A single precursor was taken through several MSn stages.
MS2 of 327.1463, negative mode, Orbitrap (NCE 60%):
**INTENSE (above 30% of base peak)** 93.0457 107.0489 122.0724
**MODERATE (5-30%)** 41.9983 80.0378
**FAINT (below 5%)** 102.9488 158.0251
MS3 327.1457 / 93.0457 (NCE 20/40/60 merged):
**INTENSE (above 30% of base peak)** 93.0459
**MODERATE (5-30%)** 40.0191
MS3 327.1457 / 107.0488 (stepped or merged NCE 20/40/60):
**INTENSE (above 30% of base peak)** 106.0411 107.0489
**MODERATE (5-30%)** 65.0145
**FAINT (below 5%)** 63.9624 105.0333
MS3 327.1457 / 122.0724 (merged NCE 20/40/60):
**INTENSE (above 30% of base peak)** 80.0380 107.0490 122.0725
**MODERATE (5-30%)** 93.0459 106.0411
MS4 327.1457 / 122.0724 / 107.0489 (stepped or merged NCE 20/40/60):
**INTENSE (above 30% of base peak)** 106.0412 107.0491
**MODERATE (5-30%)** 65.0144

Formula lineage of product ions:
C17H19N4O3-, minus C12H14N2O3 gives C5H5N2-
C17H19N4O3-, minus C12H14NO3 gives C5H5N3-
C17H19N4O3-, minus C11H11NO3 gives C6H8N3-, minus CH3 gives C5H5N3-
Which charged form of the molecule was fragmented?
[M-H]-
Formula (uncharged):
C17H20N4O3
Candidate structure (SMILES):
CCOC(=O)Cc1ccc(NC(=O)N2CCc3nc[nH]c3C2)cc1
What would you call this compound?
ETHYL 2-[4-({1H,4H,5H,6H,7H-IMIDAZO[4,5-C]PYRIDINE-5-CARBONYL}AMINO)PHENYL]ACETATE
